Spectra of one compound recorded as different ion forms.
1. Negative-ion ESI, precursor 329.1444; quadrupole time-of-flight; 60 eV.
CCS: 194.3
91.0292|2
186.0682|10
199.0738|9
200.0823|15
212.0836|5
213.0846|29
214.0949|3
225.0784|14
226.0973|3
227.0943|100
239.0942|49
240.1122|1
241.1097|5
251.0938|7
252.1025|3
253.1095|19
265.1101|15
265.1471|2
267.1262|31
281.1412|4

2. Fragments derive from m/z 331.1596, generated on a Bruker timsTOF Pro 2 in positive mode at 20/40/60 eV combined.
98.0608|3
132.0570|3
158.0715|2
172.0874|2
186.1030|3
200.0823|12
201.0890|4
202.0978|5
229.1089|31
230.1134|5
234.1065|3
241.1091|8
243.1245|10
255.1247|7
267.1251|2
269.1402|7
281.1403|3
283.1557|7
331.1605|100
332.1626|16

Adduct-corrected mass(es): 330.1517 from 329.1444 as [M-H]-; 330.1523 from 331.1596 as [M+H]+.
formula: C17H22N4OS
fragments: from the [M-H]- precursor, 267.1262 C15H15N4O-, 253.1095 C14H13N4O-, 239.0942 C13H11N4O-, 227.0943 C12H11N4O-, 200.0823 C11H10N3O-
smiles: CSCC1CCN(c2ccc(-c3nc(C)c(C)c(=O)[nH]3)cn2)C1
